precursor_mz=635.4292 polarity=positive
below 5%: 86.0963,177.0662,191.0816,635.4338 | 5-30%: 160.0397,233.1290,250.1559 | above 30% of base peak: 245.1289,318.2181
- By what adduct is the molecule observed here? [2M+H]+
- Determine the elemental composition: C18H27N3O2
- Interpreted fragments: 318.2181 C18H28N3O2+, 245.1289 C14H17N2O2+, 233.1290 C13H17N2O2+
- Identify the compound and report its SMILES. Cc1ccc(NC(=O)NC2CCCC2)cc1C(=O)N(C)C(C)C
- Which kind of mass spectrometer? Bruker timsTOF Pro 2
- Which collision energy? 20/40/60 eV combined
- CCS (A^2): 253.7
